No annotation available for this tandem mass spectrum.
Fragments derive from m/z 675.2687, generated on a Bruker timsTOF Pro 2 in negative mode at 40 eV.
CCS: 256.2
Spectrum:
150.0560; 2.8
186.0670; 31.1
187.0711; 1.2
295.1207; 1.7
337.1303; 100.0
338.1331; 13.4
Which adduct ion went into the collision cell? [2M-H]-. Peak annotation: 337.1303 C18H17N4O3-; 186.0670 C10H8N3O-. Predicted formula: C18H18N4O3. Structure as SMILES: CC(=O)Nc1cccc(OCCNC(=O)c2ccc3[nH]cnc3c2)c1.
